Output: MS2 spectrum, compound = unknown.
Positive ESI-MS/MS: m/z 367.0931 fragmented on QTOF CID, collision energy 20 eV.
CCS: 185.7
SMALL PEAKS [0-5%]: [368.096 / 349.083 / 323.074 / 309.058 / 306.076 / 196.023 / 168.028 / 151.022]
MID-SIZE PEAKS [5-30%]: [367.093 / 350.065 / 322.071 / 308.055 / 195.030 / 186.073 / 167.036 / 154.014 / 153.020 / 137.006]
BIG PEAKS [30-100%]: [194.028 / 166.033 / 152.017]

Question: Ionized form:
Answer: [M+H]+
Question: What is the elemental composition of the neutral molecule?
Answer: C17H16F2N2O3S
Question: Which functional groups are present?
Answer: amide, thioether, benzene ring
Question: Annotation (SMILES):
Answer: c1(C(=O)Nc2ccc(C)c(OC(F)F)c2)ccccc1SCC(N)=O
